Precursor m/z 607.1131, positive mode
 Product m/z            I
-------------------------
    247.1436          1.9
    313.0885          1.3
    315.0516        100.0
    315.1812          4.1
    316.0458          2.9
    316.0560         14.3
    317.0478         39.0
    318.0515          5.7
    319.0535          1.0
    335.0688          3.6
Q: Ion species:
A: [2M+Na]+
Q: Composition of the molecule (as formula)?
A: C14H13ClN2O3
Q: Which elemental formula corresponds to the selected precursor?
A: C28H26Cl2N4NaO6+
Q: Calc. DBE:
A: 9
Q: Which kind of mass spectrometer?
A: Bruker timsTOF Pro 2
Q: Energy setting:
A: 40 eV
Q: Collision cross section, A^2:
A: 244.2
